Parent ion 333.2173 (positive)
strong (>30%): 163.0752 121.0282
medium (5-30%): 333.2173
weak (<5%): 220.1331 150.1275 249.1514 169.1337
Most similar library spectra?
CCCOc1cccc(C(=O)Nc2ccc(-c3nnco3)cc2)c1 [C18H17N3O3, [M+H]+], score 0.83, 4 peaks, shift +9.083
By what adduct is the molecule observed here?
[M+H]+
Molecule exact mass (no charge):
332.2100
Which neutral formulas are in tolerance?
C19H28N2O3 (+0.1 ppm), C9H26F2N8O3 (+1.3 ppm), C16H29FN2O4 (-3.3 ppm), C17H33O4P (-4.9 ppm); 10 CHNOPSFCl formulas within 5 ppm
Top-ranked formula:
C19H28N2O3
Determine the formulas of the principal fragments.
220.1331 C13H18NO2+, 163.0752 C10H11O2+, 121.0282 C7H5O2+
Report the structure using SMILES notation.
CC(C)Oc1ccc(C(=O)N2CCCN(C3CCOC3)CC2)cc1
Which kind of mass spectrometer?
Orbitrap ID-X
Which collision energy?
30% (normalized)
